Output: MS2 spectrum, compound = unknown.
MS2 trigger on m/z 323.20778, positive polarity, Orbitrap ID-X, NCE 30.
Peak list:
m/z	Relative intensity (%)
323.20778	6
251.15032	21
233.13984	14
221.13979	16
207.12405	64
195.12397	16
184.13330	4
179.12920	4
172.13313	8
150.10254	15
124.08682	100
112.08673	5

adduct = [M+H]+
formula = C16H26N4O3
smiles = Cc1cc(N2CCC(N3CC(CO)OC(C)(C)C3)C2=O)n(C)n1
